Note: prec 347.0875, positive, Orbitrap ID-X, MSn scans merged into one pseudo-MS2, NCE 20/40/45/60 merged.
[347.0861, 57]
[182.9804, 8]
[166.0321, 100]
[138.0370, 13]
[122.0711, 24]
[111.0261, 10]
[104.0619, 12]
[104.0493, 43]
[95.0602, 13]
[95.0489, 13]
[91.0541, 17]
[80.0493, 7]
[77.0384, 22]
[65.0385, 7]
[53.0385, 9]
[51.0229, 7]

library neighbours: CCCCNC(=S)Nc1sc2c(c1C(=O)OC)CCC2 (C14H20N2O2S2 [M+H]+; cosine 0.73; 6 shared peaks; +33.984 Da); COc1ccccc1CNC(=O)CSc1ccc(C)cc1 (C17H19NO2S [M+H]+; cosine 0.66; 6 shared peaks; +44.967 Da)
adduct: [M+H]+
candidate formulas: C13H14F3N4O2P (-1.2 ppm), C17H13ClF2N4 (+1.6 ppm), C17H18N2O2S2 (-2.2 ppm), C10H15FN8OS2 (+2.3 ppm), C14H19O8P (-4.4 ppm); 58 CHNOPSFCl formulas within 5 ppm
formula: C17H18N2O2S2
rdbe: 10
smiles: COC(=O)c1c(NC(=S)NCc2ccccc2)sc2c1CCC2
